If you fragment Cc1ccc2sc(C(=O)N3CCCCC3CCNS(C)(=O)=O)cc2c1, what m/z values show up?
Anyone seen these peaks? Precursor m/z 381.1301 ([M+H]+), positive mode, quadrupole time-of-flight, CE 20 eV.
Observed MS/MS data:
dominant [> 30 %] | 381.131 [C18H25N2O3S2+], 175.022 [C10H7OS+]
intermediate [5–30 %] | 233.095 [C9H17N2O3S+], 177.019
minor [≤ 5 %] | 286.127 [C17H20NOS+], 155.118 [C8H15N2O+]
CCS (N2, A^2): 188.1
